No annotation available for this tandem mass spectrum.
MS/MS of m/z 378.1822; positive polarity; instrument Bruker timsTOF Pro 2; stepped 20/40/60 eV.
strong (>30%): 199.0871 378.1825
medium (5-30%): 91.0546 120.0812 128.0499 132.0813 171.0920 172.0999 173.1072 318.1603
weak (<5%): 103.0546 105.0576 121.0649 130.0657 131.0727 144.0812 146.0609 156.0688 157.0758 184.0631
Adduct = [M+H]+
Formula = C22H23N3O3
Smiles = COC(=O)C(Cc1ccccc1)NC(=O)c1cnn(-c2ccc(C)cc2)c1C
